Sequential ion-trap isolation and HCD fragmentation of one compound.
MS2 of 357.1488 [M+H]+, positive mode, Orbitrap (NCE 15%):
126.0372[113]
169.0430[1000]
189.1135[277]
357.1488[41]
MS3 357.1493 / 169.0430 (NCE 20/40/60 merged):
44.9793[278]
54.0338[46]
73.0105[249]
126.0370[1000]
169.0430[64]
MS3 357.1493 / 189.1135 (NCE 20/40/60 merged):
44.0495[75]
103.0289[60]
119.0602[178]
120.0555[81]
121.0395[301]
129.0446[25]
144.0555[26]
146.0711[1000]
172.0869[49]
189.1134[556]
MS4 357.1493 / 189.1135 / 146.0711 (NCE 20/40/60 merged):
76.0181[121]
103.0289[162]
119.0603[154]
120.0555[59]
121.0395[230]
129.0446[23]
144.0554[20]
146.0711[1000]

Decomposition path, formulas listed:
C17H21N6OS+, minus C10H12N4 gives C7H9N2OS+
C17H21N6OS+, minus C7H8N2OS gives C10H13N4+, minus C2H5N gives C8H8N3+
Q: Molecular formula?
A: C17H20N6OS
Q: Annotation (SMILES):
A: Cc1csc(C(C)NC(=O)N2CCN(c3ccc(C#N)cn3)CC2)n1
Q: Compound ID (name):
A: 4-(5-cyanopyridin-2-yl)-N-[1-(4-methyl-1,3-thiazol-2-yl)ethyl]piperazine-1-carboxamide
